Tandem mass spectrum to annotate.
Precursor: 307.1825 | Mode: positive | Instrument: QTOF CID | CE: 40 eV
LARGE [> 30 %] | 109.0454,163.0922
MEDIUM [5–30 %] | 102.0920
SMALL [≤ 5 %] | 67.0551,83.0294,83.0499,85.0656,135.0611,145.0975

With [M+H]+ as the ion type, we get M = 307.1825 - 1.0073 = 306.1752.
Accurate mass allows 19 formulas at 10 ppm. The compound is C17H23FN2O2 (+2.8 ppm, 7 rings plus double bonds).
Formulas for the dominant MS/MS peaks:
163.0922 C11H12F+, loss of C6H12N2O2
109.0454 C7H6F+, loss of C10H18N2O2; fluorobenzyl
102.0920 C5H12NO+, loss of C12H12FNO
85.0656 C5H9O+, loss of C12H15FN2O
83.0499 C5H7O+, loss of C12H17FN2O
Verdict: 3-[1-(4-fluorophenyl)cyclopentyl]-1-[(oxolan-3-yl)methyl]urea, formula C17H23FN2O2, SMILES O=C(NCC1CCOC1)NC1(c2ccc(F)cc2)CCCC1.
